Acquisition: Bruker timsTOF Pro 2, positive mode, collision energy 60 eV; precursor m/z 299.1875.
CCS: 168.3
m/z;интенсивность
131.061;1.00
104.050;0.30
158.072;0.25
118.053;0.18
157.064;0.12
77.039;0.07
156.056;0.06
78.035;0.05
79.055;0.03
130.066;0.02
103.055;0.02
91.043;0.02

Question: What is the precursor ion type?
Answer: [M+H]+
Question: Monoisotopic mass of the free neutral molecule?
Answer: 298.1794
Question: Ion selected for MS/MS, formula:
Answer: C17H23N4O+
Question: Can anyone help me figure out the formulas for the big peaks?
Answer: 158.072 C9H8N3+, 131.061 C8H7N2+, 118.053 C7H6N2+, 104.050 C7H6N+, 77.039 C6H5+
Question: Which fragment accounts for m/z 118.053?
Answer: C7H6N2+
Question: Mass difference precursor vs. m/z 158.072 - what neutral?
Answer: C8H15NO
Question: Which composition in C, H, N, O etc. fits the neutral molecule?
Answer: C17H22N4O
Question: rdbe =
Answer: 9
Question: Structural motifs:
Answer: secondary amine, pyridine, pyrazole
Question: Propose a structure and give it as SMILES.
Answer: c1cnc(-n2cccn2)c(CNC2CCOC23CCCC3)c1
